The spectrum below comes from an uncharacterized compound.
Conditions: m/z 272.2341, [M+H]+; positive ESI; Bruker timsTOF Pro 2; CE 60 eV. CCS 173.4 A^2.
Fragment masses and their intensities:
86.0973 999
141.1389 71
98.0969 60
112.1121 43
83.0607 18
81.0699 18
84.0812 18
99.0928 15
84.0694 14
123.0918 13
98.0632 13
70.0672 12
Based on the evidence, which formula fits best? C14H29N3O2. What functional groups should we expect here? amide; alcohol; tertiary amine; piperazine. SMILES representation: CC(C)N(C)CC(=O)N1CCN(CC(C)(C)O)CC1.
